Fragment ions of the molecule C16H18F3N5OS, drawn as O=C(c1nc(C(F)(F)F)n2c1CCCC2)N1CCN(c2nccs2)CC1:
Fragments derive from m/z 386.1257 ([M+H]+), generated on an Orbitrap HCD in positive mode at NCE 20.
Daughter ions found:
386.1251 = 1.000 C16H19F3N5OS+ | 235.0688 = 0.397 C12H9F2N2O+ | 196.0532 = 0.050 C8H10N3OS+ | 260.0993 = 0.038
